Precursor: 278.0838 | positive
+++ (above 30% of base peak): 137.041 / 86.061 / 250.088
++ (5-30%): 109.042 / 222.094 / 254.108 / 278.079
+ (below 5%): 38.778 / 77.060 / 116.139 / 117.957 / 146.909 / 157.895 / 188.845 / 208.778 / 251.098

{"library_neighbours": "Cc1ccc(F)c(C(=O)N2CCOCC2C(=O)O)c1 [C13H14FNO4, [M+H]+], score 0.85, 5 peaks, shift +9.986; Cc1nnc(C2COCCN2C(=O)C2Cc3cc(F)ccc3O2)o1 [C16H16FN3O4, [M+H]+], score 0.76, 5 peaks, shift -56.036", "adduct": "[M+H-H2O]+", "candidate_formulas": "C8H18N5O3PS (+1.0 ppm), C14H14FNO5 (+5.0 ppm), C10H13N7O2S (+6.6 ppm), C9H15ClFN5O3 (+7.9 ppm); 37 CHNOPSFCl formulas within 10 ppm", "formula": "C14H14FNO5", "fragments": "250.088 C13H13FNO3+, 137.041 C8H6FO+, 86.061 C4H8NO+", "smiles": "C1(C(=O)O)COCCN1C(=O)C1Cc2cc(F)ccc2O1", "name": "4-(5-fluoro-2,3-dihydro-1-benzofuran-2-carbonyl)morpholine-3-carboxylic acid", "instrument": "Bruker timsTOF Pro 2", "collision_energy": "20 eV"}
